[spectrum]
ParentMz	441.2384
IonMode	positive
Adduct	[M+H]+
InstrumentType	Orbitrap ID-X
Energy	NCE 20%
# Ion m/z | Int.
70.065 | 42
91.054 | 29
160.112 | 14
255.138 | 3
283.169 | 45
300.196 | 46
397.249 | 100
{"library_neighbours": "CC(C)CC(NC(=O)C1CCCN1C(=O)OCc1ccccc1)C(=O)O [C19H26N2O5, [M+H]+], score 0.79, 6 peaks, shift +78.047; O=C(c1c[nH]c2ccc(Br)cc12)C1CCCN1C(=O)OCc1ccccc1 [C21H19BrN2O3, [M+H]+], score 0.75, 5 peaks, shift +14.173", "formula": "C25H32N2O5", "precursor_ion": "C25H33N2O5+", "diagnostic_ions": "91.054 = benzyl/tropylium; 70.065 = pyrrolinium (proline/pyrrolidine immonium)", "smiles": "CCOc1ccc(CCNC(=O)C2CCCN2C(=O)OCc2ccccc2)cc1OCC", "name": "BENZYL 2-{[2-(3,4-DIETHOXYPHENYL)ETHYL]CARBAMOYL}PYRROLIDINE-1-CARBOXYLATE"}
